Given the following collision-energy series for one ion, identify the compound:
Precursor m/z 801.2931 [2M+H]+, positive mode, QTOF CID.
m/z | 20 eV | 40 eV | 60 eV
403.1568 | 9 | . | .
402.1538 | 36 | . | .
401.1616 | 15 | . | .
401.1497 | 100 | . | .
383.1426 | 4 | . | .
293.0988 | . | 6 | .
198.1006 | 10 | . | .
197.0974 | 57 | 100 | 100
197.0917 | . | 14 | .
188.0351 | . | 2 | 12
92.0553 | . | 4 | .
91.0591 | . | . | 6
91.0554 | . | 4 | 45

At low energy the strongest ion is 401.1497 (C24H21N2O4+), but at high energy 197.0974 (C14H13O+) outgrows it.
Can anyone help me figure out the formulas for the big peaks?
401.1497 C24H21N2O4+; 197.0974 C14H13O+; 188.0351 C10H6NO3+; 91.0554 C7H7+
Based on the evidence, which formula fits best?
C24H20N2O4
Structure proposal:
COc1ccccc1C(NC(=O)c1ccc2c(c1)C(=O)N(C)C2=O)c1ccccc1
